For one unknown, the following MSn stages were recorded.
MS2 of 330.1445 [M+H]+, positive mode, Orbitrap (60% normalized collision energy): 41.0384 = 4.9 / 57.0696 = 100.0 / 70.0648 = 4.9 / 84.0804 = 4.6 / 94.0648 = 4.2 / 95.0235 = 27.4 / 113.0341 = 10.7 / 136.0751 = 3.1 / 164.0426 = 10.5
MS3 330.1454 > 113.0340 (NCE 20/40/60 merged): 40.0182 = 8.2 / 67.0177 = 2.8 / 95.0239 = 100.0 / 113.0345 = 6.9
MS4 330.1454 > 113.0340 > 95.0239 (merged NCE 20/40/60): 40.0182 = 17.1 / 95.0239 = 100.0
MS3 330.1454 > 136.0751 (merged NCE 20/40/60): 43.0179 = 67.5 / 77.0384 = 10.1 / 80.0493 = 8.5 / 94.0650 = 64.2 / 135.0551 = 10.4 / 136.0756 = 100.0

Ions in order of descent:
C17H20N3O4+ -(C13H15NO2)-> C4H5N2O2+ -(H2O)-> C4H3N2O+
C17H20N3O4+ -(C9H10N2O3)-> C8H10NO+
{"formula": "C17H19N3O4", "smiles": "CC(=O)c1ccc(NC(=O)c2ccn(C(=O)OCC(C)C)n2)cc1", "name": "isobutyl 3-[(4-acetylanilino)carbonyl]-1H-pyrazole-1-carboxylate"}
